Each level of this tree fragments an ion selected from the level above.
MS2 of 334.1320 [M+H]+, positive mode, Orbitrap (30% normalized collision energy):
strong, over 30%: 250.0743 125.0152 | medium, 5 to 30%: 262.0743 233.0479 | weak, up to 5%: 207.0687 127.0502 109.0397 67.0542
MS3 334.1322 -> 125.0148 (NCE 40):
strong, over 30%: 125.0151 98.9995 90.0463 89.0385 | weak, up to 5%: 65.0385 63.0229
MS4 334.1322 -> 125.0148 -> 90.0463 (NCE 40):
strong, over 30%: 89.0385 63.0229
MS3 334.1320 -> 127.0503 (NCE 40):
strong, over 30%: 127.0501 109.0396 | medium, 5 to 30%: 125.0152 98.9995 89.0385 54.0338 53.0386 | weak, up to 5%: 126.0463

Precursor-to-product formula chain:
C17H21ClN3O2+ -(C10H15N3O2)-> C7H6Cl+ -(Cl)-> C7H6+
What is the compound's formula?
C17H20ClN3O2
Any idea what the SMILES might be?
Cc1cc(C(=O)NCc2ccccc2Cl)n(C2CCOCC2)n1
